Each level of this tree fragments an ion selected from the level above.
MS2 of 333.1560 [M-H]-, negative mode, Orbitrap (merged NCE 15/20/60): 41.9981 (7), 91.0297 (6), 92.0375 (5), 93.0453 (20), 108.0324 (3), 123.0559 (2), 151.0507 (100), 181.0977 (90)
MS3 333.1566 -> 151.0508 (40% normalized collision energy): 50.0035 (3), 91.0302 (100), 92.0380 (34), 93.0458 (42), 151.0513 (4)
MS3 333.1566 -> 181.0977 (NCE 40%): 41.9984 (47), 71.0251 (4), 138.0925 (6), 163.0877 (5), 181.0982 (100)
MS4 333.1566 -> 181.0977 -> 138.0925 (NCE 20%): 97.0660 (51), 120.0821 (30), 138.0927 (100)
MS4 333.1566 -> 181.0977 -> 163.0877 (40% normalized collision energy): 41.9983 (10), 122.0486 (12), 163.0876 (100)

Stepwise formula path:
C16H21N4O4- -(C9H14N2O2)-> C7H7N2O2-
C16H21N4O4- -(C7H8N2O2)-> C9H13N2O2- -(CHNO)-> C8H12NO-
C16H21N4O4- -(C7H8N2O2)-> C9H13N2O2- -(H2O)-> C9H11N2O-
So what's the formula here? C16H22N4O4. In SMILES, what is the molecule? COC(=O)c1cccc(NC(=O)CNC2(C(N)=O)CCCCC2)n1.
